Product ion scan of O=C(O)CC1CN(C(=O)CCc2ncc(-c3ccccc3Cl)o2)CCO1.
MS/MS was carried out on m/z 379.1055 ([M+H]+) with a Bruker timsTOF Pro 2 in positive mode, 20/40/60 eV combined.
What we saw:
101.039:2 102.047:3 115.055:2 116.062:2 137.016:57 138.995:2 151.031:4 192.022:36[C10H7ClNO+] 206.037:5[C11H9ClNO+] 234.032:100[C12H9ClNO2+] 379.106:60[C18H20ClN2O5+]
Collision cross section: 191.3
